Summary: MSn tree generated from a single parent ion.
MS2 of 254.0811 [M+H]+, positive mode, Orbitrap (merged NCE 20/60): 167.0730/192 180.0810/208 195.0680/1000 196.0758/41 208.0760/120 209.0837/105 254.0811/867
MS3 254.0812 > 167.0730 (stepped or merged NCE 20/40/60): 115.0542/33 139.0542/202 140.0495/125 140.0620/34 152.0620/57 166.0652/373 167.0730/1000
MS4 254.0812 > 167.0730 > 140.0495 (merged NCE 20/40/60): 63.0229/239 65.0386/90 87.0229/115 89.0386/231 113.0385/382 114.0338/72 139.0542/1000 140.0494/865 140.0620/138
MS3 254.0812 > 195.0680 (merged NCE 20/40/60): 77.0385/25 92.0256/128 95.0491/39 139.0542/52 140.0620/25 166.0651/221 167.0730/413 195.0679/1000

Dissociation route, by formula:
C15H12NO3+ -(C3H3O3)-> C12H9N+ -(C2H3)-> C10H6N+
C15H12NO3+ -(C2H3O2)-> C13H9NO+
Write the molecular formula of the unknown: C15H11NO3. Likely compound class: Quinolines and derivatives / Benzoquinolines. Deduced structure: O=C(O)Cn1c2ccccc2c(=O)c2ccccc21. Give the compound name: Cridanimod.
